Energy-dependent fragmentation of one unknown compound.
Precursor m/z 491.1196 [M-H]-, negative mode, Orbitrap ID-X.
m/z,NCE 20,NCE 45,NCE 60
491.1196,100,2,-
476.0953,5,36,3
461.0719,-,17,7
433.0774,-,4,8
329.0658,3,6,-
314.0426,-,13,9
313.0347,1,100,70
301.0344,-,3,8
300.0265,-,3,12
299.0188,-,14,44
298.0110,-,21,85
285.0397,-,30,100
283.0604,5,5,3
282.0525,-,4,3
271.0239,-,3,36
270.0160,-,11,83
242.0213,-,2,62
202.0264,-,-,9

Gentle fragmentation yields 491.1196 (C23H23O12-) as the main ion, while stronger fragmentation makes 285.0397 (C15H9O6-) the main ion.
Fragments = 476.0953 C22H20O12-, 461.0719 C21H17O12-, 314.0426 C16H10O7-, 313.0347 C16H9O7-, 300.0265 C15H8O7-, 285.0397 C15H9O6-
Formula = C23H24O12
Smiles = COc1c(OC2OC(CO)C(O)C(O)C2O)cc2c(c1O)C(=O)c1c(cc(C)c(O)c1OC)C2=O
Name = 3-(beta-D-Glucopyranosyloxy)-1,7-dihydroxy-2,8-dimethoxy-6-methyl-9,10-anthracenedione
Main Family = Fabaceae
